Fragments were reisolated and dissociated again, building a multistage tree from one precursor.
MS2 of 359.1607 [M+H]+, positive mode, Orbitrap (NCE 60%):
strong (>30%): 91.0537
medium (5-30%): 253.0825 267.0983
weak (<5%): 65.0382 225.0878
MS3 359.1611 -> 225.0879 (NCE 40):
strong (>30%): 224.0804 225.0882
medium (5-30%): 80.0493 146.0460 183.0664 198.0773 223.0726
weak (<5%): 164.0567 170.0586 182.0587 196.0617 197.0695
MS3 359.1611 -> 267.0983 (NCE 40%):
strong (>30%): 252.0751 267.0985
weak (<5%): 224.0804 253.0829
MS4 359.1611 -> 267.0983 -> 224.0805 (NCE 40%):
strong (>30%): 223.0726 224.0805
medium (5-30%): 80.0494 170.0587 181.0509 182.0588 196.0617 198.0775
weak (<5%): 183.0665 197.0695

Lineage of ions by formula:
C20H19N6O+ -(C9H10O)-> C11H9N6+
C20H19N6O+ -(C7H8)-> C13H11N6O+ -(C2H3O)-> C11H8N6+
{"formula": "C20H18N6O", "smiles": "COc1ccc(Nc2nc(NCc3ccccc3)c3nccnc3n2)cc1"}
